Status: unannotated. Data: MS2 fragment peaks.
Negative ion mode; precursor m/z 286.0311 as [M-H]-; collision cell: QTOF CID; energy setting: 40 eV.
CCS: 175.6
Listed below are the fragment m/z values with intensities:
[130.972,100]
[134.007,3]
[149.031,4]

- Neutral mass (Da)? 287.0383
- Can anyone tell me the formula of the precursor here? C12H13ClNO3S-
- What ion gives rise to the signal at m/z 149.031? C8H7NS-
- Fragment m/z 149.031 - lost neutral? C4H6ClO3
- Formula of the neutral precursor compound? C12H14ClNO3S
- double_bond_equivalents: 6
- Any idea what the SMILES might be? Cc1csc(C(=O)N(C2CC2)C(C)C(=O)O)c1Cl
